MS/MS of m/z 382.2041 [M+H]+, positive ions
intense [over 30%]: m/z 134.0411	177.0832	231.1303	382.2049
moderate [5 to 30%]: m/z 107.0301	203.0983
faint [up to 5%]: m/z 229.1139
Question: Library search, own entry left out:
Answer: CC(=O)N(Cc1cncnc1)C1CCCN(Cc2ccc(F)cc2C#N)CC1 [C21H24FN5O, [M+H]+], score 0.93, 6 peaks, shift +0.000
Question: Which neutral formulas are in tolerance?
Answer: C15H32ClN5O2S (+0.8 ppm), C21H24FN5O (+0.9 ppm), C17H30ClF2N3O2 (-6.9 ppm), C13H25F2N7O4 (+8.4 ppm); 51 CHNOPSFCl formulas within 10 ppm
Question: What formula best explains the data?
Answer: C21H24FN5O
Question: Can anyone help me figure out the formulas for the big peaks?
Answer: 231.1303 C14H16FN2+; 229.1139 C14H14FN2+; 203.0983 C12H12FN2+; 177.0832 C10H10FN2+; 134.0411 C8H5FN+; 107.0301 C7H4F+
Question: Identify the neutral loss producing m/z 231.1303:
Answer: C7H9N3O
Question: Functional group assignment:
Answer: amide, tertiary amine, nitrile, benzene ring, pyrimidine, aryl fluoride
Question: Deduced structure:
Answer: CC(=O)N(Cc1cncnc1)C1CCCN(Cc2cc(C#N)ccc2F)CC1
Question: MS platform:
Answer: Bruker timsTOF Pro 2
Question: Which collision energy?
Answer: stepped 20/40/60 eV
Question: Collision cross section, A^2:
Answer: 192.6
